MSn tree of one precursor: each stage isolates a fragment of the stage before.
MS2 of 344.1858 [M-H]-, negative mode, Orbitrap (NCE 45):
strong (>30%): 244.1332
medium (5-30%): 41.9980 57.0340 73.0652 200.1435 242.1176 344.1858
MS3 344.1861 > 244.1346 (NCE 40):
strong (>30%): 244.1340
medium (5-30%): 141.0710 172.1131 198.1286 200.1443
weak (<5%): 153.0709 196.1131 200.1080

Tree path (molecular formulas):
C20H26NO4- -(C5H8O2)-> C15H18NO2-
FORMULA: C20H27NO4
SMILES: c12ccccc1C(CC(=O)O)CC21CCN(C(=O)OC(C)(C)C)CC1
